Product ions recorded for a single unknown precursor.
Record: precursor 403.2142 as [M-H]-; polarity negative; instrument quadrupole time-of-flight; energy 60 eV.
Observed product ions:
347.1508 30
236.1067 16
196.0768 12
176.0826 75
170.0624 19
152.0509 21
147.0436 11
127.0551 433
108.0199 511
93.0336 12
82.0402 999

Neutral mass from [M-H]-: 403.2142 + 1.0073 = 404.2215 Da.
Formula: C24H28N4O2, +0.6 ppm, RDBE 13 (one of 78 candidates at 10 ppm).
Subformula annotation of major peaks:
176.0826 C9H10N3O-, loss of C15H17NO
127.0551 C10H7-, loss of C14H20N4O2
108.0199 C4H2N3O-, loss of C20H25NO
82.0402 C3H4N3-, loss of C21H23NO2
Likely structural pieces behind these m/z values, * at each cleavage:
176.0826 *C(*)C(=O)Nc1ccn(C(C)(C)C)n1
127.0551 *c1cccc2ccccc12
108.0199 *C(=O)Nc1ccn(*)n1
82.0402 *Nc1ccn(*)n1
The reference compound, CC(C)(C)n1ccc(NC(=O)C2CCN(C(=O)c3cccc4ccccc34)CC2)n1, has the formula C24H28N4O2.
